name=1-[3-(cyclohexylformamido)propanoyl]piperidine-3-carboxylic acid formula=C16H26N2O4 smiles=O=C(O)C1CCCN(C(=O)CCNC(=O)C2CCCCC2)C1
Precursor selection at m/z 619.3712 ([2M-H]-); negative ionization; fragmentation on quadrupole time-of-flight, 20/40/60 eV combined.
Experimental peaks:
126.0918  3 (C7H12NO-)
128.0719  16 (C6H10NO2-)
197.1299  2 (C10H17N2O2-)
265.1927  7 (C15H25N2O2-)
309.1830  100 (C16H25N2O4-)
